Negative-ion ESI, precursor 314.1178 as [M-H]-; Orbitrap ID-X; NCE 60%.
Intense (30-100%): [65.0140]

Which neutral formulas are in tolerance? C16H18ClN5 (0.0 ppm), C13H21N3O4S (-0.6 ppm), C10H19F2N3O6 (+2.8 ppm), C14H22FN3S2 (+3.7 ppm); 21 CHNOPSFCl formulas within 5 ppm
Formula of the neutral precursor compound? C13H21N3O4S
Deduced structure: CCN(C1CCCCC1)S(=O)(=O)c1cc(C(=O)OC)n[nH]1
